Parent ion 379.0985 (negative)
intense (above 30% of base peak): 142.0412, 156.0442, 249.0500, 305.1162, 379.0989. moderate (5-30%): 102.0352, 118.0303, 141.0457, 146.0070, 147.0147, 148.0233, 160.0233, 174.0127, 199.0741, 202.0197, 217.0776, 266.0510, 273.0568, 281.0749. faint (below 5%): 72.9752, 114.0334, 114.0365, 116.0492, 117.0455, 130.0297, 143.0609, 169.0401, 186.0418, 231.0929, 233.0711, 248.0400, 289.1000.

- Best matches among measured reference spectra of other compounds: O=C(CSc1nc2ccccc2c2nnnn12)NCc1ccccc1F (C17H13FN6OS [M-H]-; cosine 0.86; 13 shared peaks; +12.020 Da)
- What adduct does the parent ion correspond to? [M-H]-
- Candidate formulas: C14H27ClF2O3S2 (-0.1 ppm), C18H16N6O2S (+0.6 ppm), C15H15ClF2N8 (-4.9 ppm); 164 CHNOPSFCl formulas within 10 ppm
- Molecular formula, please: C18H16N6O2S
- Calculated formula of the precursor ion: C18H15N6O2S-
- Major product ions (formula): 273.0568 C11H9N6OS-; 202.0197 C8H4N5S-; 160.0233 C9H6NS-; 148.0233 C8H6NS-; 147.0147 C8H5NS-; 146.0070 C8H4NS-; 118.0303 C7H4NO-; 102.0352 C7H4N-
- Which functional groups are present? amide, methoxy, thioether, benzene ring, pyrimidine
- SMILES: COc1ccccc1CNC(=O)CSc1nc2ccccc2c2nnnn12
- MS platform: Bruker timsTOF Pro 2
- Which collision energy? 20/40/60 eV combined
- Collision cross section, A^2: 185.9
